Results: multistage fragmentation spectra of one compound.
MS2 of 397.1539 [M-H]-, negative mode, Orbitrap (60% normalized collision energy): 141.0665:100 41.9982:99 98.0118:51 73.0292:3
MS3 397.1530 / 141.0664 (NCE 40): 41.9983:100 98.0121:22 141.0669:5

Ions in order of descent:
C19H26ClN2O5-, minus C13H17ClO3 gives C6H9N2O2-
{"formula": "C19H27ClN2O5", "name": "(S,S)-Valifenalate", "smiles": "COC(=O)CC(NC(=O)C(NC(=O)OC(C)C)C(C)C)c1ccc(Cl)cc1"}
